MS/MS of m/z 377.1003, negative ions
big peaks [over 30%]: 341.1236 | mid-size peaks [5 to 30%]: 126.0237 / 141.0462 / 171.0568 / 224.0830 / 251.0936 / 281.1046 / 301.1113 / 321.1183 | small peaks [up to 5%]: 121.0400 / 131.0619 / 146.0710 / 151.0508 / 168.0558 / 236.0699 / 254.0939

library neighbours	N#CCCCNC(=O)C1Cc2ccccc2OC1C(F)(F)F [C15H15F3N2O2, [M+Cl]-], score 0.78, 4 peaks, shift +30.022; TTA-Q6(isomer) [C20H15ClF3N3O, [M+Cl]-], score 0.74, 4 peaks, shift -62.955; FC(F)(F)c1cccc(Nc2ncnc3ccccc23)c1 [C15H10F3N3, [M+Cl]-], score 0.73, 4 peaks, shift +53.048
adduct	[M+Cl]-
candidate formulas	C10H15FN10O3 (-1.1 ppm), C15H17F3N4O2 (+1.6 ppm), C13H23FO9 (-5.0 ppm); 68 CHNOPSFCl formulas within 10 ppm
formula	C15H17F3N4O2
rdbe	8
groups	amide; tertiary amine; benzene ring; morpholine; imidazole; trifluoromethyl
name	N-[(1H-1,3-benzodiazol-2-yl)methyl]-4-(2,2,2-trifluoroethyl)morpholine-3-carboxamide
smiles	O=C(NCc1nc2ccccc2[nH]1)C1COCCN1CC(F)(F)F
instrument	Bruker timsTOF Pro 2
collision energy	stepped 20/40/60 eV
ccs	183.4
